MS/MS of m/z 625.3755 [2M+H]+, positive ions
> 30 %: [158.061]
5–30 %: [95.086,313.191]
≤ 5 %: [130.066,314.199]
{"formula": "C19H24N2O2", "precursor_ion": "C38H49N4O4+", "smiles": "Cn1ccc2ccc(C(=O)N3CCOCC3CC3CCC3)cc21", "name": "6-[3-(cyclobutylmethyl)morpholine-4-carbonyl]-1-methyl-1H-indole", "instrument": "Bruker timsTOF Pro 2", "collision_energy": "60 eV", "ccs": "250.7"}
